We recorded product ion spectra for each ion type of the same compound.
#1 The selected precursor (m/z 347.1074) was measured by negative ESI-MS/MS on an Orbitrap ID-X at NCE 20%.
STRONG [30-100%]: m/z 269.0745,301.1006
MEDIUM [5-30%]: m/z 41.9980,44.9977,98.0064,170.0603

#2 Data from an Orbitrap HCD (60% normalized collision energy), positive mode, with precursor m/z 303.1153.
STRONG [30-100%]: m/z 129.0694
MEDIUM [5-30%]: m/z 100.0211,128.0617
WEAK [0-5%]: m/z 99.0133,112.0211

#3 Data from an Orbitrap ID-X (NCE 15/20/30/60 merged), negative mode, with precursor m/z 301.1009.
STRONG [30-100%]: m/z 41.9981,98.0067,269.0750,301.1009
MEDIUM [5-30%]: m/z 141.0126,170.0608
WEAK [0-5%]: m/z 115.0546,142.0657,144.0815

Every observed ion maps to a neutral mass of 302.1092 from 347.1074 as [M+HCOO]-; 302.1080 from 303.1153 as [M+H]+; 302.1082 from 301.1009 as [M-H]-.
formula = C16H18N2O2S
fragments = from the [M-H]- precursor, 269.0750 C15H13N2OS-; 170.0608 C11H8NO-; 141.0126 C5H5N2OS-; 98.0067 C4H4NS-; 41.9981 CNO-
smiles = COC1(CNC(=O)Nc2cccs2)Cc2ccccc2C1
